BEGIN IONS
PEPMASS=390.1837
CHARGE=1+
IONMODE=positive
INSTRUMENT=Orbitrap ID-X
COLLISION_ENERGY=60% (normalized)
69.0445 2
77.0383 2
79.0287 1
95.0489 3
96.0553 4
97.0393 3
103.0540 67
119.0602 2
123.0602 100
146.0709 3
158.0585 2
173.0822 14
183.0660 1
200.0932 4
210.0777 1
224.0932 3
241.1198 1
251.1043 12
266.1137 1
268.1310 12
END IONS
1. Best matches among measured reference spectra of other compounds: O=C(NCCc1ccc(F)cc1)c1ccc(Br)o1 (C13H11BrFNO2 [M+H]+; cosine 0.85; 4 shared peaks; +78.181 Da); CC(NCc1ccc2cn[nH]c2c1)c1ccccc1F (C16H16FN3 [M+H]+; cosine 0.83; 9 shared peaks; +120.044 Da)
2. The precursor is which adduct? [M+H]+
3. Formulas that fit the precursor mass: C21H20FN7 (0.0 ppm), C12H31N5O5S2 (-0.6 ppm), C12H26ClF2N7O3 (+2.7 ppm); 47 CHNOPSFCl formulas within 5 ppm
4. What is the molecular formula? C21H20FN7
5. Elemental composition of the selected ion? C21H21FN7+
6. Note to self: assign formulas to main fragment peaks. 268.1310 C13H14N7+; 251.1043 C13H11N6+; 173.0822 C9H9N4+; 123.0602 C8H8F+; 103.0540 C8H7+
7. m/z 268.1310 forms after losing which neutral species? C8H7F
8. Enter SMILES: CC(Nc1cc(-c2cnn(C)c2)cc(Nc2cnccn2)n1)c1ccc(F)cc1
9. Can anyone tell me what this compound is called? ilginatinib
